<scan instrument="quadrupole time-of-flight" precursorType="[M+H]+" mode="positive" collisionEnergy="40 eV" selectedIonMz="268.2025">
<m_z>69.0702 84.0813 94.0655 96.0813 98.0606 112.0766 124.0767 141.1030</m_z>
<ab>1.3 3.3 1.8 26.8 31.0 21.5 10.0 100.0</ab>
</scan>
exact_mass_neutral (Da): 267.1947. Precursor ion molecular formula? C14H26N3O2+. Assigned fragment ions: 141.1030 C7H13N2O+; 124.0767 C7H10NO+; 112.0766 C6H10NO+; 98.0606 C5H8NO+; 96.0813 C6H10N+; 84.0813 C5H10N+. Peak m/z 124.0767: C7H10NO+. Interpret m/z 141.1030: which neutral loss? C7H13NO. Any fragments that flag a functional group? 84.0813 = tetrahydropyridinium (piperidine type). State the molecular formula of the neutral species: C14H25N3O2. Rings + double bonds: 4. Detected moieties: amide; tertiary amine; piperidine. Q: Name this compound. 1-{[ethyl(2-methylprop-2-en-1-yl)carbamoyl]methyl}piperidine-4-carboxamide. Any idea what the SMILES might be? C=C(C)CN(CC)C(=O)CN1CCC(C(N)=O)CC1.
